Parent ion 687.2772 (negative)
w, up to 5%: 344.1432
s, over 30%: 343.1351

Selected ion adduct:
[2M-H]-
Formula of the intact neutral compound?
C16H20N6OS
Instrument:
Bruker timsTOF Pro 2
Collision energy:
20 eV
Collision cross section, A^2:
260.3
